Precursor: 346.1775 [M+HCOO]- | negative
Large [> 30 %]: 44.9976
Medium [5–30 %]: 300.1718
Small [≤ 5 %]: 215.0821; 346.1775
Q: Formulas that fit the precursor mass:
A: C8H25FN7O2P (+0.5 ppm), C17H23N3O2 (+0.9 ppm), C10H23N9S (-1.4 ppm), C14H24FN3O3 (-2.9 ppm); 9 CHNOPSFCl formulas within 5 ppm
Q: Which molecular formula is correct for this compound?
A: C17H23N3O2
Q: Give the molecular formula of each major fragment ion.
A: 300.1718 C17H22N3O2-; 215.0821 C12H11N2O2-
Q: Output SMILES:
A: O(C)c1ccc(NC(=O)NCC#CCN2CCCCC2)cc1
Q: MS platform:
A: Orbitrap ID-X
Q: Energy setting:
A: NCE 15
